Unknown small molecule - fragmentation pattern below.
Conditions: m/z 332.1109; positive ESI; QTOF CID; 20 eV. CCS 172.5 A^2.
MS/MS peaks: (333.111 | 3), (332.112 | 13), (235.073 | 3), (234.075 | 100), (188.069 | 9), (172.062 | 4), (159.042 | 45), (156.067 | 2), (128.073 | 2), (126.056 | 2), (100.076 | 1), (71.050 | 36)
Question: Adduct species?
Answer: [M+H]+
Question: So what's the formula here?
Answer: C15H16F3NO4
Question: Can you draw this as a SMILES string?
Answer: O=C(O)CN(Cc1ccc(C(F)(F)F)cc1)C(=O)C1CCCO1
